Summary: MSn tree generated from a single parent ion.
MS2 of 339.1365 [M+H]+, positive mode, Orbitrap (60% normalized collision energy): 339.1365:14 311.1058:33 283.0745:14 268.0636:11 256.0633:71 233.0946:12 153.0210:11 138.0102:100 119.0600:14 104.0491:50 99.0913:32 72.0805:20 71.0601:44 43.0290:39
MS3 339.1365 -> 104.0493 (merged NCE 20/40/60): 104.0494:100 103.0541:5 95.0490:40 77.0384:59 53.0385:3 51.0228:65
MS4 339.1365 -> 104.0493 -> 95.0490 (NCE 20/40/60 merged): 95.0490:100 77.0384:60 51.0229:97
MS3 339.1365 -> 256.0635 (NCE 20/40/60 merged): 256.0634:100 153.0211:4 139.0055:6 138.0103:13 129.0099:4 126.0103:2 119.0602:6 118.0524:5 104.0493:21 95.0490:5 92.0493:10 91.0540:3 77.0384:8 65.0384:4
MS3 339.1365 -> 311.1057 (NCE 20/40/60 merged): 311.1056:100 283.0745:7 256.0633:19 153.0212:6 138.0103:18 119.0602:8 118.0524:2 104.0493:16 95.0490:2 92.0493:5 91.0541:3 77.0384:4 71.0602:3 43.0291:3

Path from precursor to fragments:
C19H20ClN4+ -(C2H4)-> C17H16ClN4+
1. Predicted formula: C19H19ClN4
2. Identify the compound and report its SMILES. CCN(CC)c1nc(-c2ccc(Cl)cc2)nnc1-c1ccccc1
